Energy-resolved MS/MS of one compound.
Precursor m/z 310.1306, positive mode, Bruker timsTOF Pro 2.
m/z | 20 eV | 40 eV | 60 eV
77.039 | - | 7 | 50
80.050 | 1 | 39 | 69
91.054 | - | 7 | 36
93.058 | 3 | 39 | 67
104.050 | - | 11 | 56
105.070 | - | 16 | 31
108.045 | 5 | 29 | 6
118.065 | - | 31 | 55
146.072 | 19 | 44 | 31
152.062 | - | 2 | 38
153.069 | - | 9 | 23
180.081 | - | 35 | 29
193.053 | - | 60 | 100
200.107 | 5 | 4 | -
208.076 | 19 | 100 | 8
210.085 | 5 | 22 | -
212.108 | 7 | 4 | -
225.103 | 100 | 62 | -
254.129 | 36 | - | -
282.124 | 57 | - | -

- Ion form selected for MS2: [M+H]+
- What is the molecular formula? C16H15N5O2
- Proposed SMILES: Cc1ccc(Oc2ccccc2NC(=O)Cn2cnnn2)cc1
- Exam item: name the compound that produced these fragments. N-[2-(4-methylphenoxy)phenyl]-2-(1H-1,2,3,4-tetrazol-1-yl)acetamide
